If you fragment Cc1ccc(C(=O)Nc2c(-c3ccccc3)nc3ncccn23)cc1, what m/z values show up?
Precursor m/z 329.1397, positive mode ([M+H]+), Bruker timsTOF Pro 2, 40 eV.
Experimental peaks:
80.0373 3, 91.0547 29, 119.0500 100, 210.0907 17, 329.1397 3
CCS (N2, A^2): 180.8
